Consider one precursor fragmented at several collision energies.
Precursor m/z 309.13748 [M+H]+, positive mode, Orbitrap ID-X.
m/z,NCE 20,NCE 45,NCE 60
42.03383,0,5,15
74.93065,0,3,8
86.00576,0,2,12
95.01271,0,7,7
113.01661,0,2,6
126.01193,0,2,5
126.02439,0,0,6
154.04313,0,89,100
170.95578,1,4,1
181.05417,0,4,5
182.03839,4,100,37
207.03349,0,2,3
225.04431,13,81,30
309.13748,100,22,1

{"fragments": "225.04431 C8H9N4O2S+", "formula": "C14H20N4O2S", "smiles": "c12c(=O)n(CCCCCC)c(=O)n(C)c1nc1n2CCS1"}
